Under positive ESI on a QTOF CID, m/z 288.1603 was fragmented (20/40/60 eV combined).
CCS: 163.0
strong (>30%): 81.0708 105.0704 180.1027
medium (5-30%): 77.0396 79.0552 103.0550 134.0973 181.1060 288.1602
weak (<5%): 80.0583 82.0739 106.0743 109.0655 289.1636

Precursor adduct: [M+H]+. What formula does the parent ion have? C17H22NO3+. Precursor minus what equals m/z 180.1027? C7H8O. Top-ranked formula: C17H21NO3. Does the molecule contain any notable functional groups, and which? carboxylic acid, amide, benzene ring. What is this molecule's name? 2-[1-(cyclohex-3-en-1-yl)-N-(2-phenylethyl)formamido]acetic acid. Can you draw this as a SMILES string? O=C(O)CN(CCc1ccccc1)C(=O)C1CC=CCC1.
